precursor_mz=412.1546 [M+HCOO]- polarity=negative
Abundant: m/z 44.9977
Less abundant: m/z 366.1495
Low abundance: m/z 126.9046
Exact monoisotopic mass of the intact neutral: 367.1566
Give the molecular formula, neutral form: C17H25N3O4S
Structure, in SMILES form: CC(C)CNC(=O)C1CCN(C(=O)c2ccc(S(C)(=O)=O)nc2)CC1
Instrument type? Orbitrap ID-X
Collision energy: 20% (normalized)
